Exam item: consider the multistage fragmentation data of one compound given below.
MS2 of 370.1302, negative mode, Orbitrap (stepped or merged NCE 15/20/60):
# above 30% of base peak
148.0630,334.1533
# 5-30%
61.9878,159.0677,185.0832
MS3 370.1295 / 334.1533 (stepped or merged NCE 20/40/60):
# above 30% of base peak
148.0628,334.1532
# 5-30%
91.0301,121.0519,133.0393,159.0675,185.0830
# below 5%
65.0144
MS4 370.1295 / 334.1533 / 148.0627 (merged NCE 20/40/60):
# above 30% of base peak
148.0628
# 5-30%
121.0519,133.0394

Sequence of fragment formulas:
C16H17ClN9-, minus ClH gives C16H16N9-, minus C10H10N4 gives C6H6N5-
{"adduct": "[M+Cl]-", "formula": "C16H17N9", "smiles": "c12cc[nH]c1c(N1CCN(c3ncnc4c3ncn4C)CC1)ncn2"}
